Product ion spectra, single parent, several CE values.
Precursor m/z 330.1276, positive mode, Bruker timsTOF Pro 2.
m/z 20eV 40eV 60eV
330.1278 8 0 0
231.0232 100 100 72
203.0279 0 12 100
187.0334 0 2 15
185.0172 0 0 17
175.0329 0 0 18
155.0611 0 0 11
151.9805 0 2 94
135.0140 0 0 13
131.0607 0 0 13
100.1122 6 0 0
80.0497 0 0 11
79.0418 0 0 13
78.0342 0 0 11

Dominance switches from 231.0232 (C11H7N2O2S+) to 203.0279 (C10H7N2OS+) across the collision energy range.
{"adduct": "[M+H]+", "formula": "C17H19N3O2S", "smiles": "C=C(C)CN(CC)C(=O)c1sccc1NC(=O)c1ccncc1", "name": "N-{2-[ethyl(2-methylprop-2-en-1-yl)carbamoyl]thiophen-3-yl}pyridine-4-carboxamide"}
